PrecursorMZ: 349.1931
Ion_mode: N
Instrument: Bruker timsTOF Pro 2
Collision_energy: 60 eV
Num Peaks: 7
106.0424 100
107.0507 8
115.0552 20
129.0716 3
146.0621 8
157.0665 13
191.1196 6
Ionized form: [M-H]-
Formula: C22H26N2O2
Give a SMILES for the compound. C1CN(Cc2cccc(O)c2)CCN1C(=O)C1(c2ccccc2C)CC1
